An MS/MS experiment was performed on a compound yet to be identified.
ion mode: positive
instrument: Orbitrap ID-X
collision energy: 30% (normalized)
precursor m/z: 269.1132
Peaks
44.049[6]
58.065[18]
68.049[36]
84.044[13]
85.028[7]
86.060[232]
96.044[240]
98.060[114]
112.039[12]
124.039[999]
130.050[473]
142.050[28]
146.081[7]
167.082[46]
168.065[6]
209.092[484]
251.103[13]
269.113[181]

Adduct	[M+H]+
Formula	C12H16N2O5
Smiles	Cc1nc(C)c(C(=O)N2CCOCC2CC(=O)O)o1
